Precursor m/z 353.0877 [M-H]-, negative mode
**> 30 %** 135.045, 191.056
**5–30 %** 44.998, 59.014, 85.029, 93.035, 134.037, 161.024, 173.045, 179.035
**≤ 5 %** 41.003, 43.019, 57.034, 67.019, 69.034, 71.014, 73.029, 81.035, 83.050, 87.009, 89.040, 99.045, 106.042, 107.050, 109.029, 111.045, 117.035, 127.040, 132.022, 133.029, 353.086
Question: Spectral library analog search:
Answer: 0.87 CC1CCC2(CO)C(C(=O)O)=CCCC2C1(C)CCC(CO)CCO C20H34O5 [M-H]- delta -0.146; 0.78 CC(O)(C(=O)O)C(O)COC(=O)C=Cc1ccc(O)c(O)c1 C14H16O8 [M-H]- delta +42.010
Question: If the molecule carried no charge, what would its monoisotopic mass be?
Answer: 354.0951
Question: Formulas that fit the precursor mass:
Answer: C16H18O9 (-0.3 ppm), C8H19ClF3N6O2P (+0.6 ppm), C10H19FN6O3S2 (+1.6 ppm); 57 CHNOPSFCl formulas within 5 ppm
Question: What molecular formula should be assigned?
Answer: C16H18O9
Question: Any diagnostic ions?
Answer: 191.056 = quinate, 179.035 = caffeate, 59.014 = acetate or sugar cross-ring ion
Question: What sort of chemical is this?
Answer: Alcohols and polyols
Question: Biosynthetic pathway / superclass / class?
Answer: Shikimates and Phenylpropanoids / Phenylpropanoids (C6-C3)
Question: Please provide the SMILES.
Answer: O=C(C=Cc1ccc(O)c(O)c1)OC1CC(O)(C(=O)O)CC(O)C1O
Question: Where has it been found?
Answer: Malus pumila, Malus domestica, Hypericum perforatum, Prunus domestica, among others
Question: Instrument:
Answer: Orbitrap ID-X, MSn scans merged into one pseudo-MS2
Question: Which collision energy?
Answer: NCE 20/30/40/60 merged
